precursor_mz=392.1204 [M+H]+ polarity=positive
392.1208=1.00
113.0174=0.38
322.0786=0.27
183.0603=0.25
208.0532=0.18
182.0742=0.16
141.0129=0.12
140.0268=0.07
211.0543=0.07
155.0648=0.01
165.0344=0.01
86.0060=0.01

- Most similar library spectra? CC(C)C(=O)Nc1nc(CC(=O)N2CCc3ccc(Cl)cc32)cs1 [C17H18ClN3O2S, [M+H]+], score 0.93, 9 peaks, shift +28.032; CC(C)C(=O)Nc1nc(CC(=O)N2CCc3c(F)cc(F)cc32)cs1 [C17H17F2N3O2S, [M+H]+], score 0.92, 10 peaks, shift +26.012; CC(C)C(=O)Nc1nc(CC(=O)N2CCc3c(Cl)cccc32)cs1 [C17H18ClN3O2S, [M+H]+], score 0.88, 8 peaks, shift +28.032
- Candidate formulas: C18H27Cl2NO2S (-2.1 ppm), C19H22ClN3O2S (+2.6 ppm), C19H16F3N3O3 (-3.2 ppm); 140 CHNOPSFCl formulas within 10 ppm
- Give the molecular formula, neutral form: C19H22ClN3O2S
- Peak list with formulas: 322.0786 C15H17ClN3OS+; 208.0532 C9H10N3OS+; 182.0742 C8H12N3S+; 140.0268 C7H7ClN+; 113.0174 C4H5N2S+
- Structure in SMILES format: CC(C)C(=O)Nc1nc(CC(=O)N2CC(C)(C)c3c(Cl)cccc32)cs1
- Instrument: Bruker timsTOF Pro 2
- Which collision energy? stepped 20/40/60 eV
- CCS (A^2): 200.5
